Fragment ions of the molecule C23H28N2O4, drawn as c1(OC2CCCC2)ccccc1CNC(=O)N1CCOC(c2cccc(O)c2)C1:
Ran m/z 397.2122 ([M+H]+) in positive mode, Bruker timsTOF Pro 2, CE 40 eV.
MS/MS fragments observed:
<peaks>
77.039 = 4 "C6H5+"
79.055 = 4 "C6H7+"
107.050 = 100 "C7H7O+"
162.092 = 3 "C10H12NO+"
180.103 = 51 "C10H14NO2+"
188.071 = 4 "C11H10NO2+"
206.082 = 12 "C11H12NO3+"
223.109 = 7 "C11H15N2O3+"
</peaks>
